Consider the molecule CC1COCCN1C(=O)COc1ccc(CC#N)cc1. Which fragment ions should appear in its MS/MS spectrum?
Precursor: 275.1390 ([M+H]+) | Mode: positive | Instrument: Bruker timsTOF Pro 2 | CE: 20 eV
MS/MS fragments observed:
100.0762   12, 102.0919   14, 114.0918   40, 128.0710   9, 142.0863   8
146.0606   33, 217.0976   20, 275.1394   100
CCS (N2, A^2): 172.9
